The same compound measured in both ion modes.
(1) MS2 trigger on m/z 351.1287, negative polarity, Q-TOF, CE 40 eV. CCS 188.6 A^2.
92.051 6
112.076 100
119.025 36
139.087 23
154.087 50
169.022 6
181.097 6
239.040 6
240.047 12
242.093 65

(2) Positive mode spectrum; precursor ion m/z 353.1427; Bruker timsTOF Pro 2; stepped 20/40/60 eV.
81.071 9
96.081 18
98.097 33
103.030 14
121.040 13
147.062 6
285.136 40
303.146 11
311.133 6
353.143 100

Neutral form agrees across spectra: 352.1360 from 351.1287 as [M-H]-; 352.1354 from 353.1427 as [M+H]+.
- Suggest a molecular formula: C16H18F2N4O3
- Which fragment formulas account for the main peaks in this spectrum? from the [M+H]+ precursor, 311.133 C14H17F2N4O2+, 303.146 C15H19N4O3+, 98.097 C6H12N+, 96.081 C6H10N+, 81.071 C6H9+
- Enter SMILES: CC(=O)NC(c1nc(-c2ccnc(OC(F)F)c2)no1)C1CCCC1
